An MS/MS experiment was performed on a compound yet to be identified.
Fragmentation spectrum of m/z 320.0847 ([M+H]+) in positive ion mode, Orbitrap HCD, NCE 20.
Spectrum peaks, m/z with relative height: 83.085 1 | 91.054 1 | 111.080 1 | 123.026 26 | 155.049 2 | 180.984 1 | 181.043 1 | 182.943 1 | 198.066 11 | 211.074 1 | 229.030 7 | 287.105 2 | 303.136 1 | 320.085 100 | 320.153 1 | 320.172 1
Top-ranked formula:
C18H13N3OS
Top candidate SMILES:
O=c1c2ccccc2nc2ccc(SCc3ccccc3)nn12
Q: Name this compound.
2-(benzylsulfanyl)-10H-pyridazino[6,1-b]quinazolin-10-one
